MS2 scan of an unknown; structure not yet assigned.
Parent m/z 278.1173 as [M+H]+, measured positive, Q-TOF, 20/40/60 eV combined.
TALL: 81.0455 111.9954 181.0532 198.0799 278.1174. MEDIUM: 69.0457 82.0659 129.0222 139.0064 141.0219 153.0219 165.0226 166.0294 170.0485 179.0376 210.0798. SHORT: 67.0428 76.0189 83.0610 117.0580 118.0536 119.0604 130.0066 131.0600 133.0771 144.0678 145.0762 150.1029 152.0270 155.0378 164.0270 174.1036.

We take [M+H]+, so the intact neutral weighs 278.1173 - 1.0073 = 277.1100 Da.
Candidates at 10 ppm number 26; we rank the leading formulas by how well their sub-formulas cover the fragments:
C13H16ClN5 +2.2 ppm, 96%
C11H12FN7O +4.6 ppm, 84%
C10H19N3O4S +1.4 ppm, 82%
C9H17FN5O2P -1.3 ppm, 80%
m/z 111.9954 cannot arise from C11H12FN7O, but from C13H16ClN5 it is readily C5H3ClN+.
Chosen: C13H16ClN5. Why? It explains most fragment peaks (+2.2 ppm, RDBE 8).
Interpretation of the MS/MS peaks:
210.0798 C10H13ClN3+, loss of C3H4N2
198.0799 C9H13ClN3+, loss of C4H4N2
181.0532 C9H10ClN2+, loss of C4H7N3
179.0376 C9H8ClN2+, loss of C4H9N3
153.0219 C7H6ClN2+, loss of C6H11N3
111.9954 C5H3ClN+, loss of C8H14N4
81.0455 C4H5N2+, loss of C9H12ClN3
Fragment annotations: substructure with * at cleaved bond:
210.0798 *CNC1CCN(c2ncccc2Cl)C1
198.0799 *NC1CCN(c2ncccc2Cl)C1
181.0532 *C1CCN(c2ncccc2Cl)C1
179.0376 *C1CCN(c2ncccc2Cl)C1
Best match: Clc1cccnc1N1CCC(NCc2ncc[nH]2)C1 [C13H16ClN5]
Mirror-image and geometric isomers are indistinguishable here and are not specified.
